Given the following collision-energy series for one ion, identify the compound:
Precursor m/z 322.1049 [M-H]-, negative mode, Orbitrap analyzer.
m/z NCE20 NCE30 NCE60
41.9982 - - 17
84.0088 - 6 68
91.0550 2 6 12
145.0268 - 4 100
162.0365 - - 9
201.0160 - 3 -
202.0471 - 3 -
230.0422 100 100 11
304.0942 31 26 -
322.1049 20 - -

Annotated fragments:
304.0942 C17H13F3NO-; 145.0268 C7H4F3-; 91.0550 C7H7-; 84.0088 C3H2NO2-; 41.9982 CNO-
Q: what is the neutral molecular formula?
C17H16F3NO2
Structural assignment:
O=C(NCC(O)Cc1ccccc1)c1cccc(C(F)(F)F)c1
